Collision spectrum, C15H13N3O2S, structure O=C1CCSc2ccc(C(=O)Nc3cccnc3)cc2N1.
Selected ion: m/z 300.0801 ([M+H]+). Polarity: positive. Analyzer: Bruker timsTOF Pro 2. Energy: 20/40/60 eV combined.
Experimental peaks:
300.0806=100 [C15H14N3O2S+]
246.0708=12 [C12H12N3OS+]
206.0277=40 [C10H8NO2S+]
178.0329=8 [C9H8NOS+]
152.0171=8 [C7H6NOS+]
151.0221=6 [C8H7OS+]
151.0086=3 [C7H5NOS+]
150.0372=4 [C8H8NS+]
150.0005=3 [C7H4NOS+]
136.0218=7 [C7H6NS+]
124.0219=6 [C6H6NS+]
122.9907=3
122.0063=11 [C6H4NS+]
121.0401=8 [C6H5N2O+]
117.0581=4 [C8H7N+]
109.0109=3 [C6H5S+]
96.0449=7
95.0610=4 [C5H7N2+]
94.9957=3
92.0494=3 [C6H6N+]
CCS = 179.6
